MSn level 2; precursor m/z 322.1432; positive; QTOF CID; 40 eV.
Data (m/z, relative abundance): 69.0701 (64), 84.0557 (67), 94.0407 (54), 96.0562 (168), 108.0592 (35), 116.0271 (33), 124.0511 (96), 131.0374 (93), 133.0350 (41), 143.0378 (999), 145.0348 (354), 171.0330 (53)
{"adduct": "[M+H]+", "formula": "C15H20ClN5O", "fragments": "143.0378 C6H8ClN2+; 131.0374 C5H8ClN2+; 124.0511 C5H6N3O+; 96.0562 C4H6N3+; 84.0557 C3H6N3+", "smiles": "Cc1nn(CC(=O)Nc2ccnn2C(C)C2CC2)c(C)c1Cl"}
